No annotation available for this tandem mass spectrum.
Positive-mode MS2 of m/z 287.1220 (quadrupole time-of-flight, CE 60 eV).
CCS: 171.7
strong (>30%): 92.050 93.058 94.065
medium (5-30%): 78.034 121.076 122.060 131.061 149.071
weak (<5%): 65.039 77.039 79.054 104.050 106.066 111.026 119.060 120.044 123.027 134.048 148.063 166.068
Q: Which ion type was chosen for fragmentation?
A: [M+H]+
Q: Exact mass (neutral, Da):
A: 286.1140
Q: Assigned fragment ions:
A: 149.071 C8H9N2O+; 121.076 C7H9N2+; 94.065 C6H8N+; 93.058 C6H7N+; 92.050 C6H6N+
Q: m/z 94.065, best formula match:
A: C6H8N+
Q: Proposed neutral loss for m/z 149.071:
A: C8H10S
Q: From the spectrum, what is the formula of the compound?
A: C16H18N2OS
Q: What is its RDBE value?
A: 9
Q: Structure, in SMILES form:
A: CCC1c2ccsc2CCN1C(=O)c1ccc(C)nc1
